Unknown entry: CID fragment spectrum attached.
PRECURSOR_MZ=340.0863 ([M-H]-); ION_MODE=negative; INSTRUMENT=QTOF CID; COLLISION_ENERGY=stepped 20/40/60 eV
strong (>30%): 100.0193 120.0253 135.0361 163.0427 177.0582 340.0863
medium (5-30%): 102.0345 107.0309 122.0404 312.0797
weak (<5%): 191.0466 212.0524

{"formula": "C16H12FN5O3", "groups": "amide, benzene ring, aryl fluoride", "name": "N-(1,3-dioxaindan-5-yl)-2-[5-(4-fluorophenyl)-2H-1,2,3,4-tetrazol-2-yl]acetamide", "smiles": "O=C(Cn1nnc(-c2ccc(F)cc2)n1)Nc1ccc2c(c1)OCO2"}
